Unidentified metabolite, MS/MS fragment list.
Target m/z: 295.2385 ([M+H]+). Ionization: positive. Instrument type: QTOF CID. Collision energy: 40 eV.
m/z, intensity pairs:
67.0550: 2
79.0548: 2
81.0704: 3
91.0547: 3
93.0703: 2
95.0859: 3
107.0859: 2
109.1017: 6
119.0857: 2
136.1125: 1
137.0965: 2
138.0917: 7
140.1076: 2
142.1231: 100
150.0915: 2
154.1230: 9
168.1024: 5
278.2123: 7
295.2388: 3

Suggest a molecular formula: C17H30N2O2
What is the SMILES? C1CC2(CCO1)CCN(C(=O)C1CCCCCCC1N)C2
Identity: 2-{8-oxa-2-azaspiro[4.5]decane-2-carbonyl}cyclooctan-1-amine
